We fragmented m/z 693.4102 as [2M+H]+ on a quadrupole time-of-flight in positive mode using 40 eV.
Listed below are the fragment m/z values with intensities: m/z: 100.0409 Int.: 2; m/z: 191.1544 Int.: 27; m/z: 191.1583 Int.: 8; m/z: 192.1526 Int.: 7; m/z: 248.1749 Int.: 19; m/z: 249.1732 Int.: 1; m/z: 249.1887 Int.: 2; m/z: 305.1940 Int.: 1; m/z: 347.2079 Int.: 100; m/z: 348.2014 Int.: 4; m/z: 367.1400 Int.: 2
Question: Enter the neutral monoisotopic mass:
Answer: 346.2005
Question: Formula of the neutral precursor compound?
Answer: C18H26N4O3
Question: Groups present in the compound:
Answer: amide; aniline nitrogen; benzene ring
Question: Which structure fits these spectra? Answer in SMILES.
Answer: CC(=O)NCC(=O)NCC(=O)Nc1cccc(N2CCCCCC2)c1
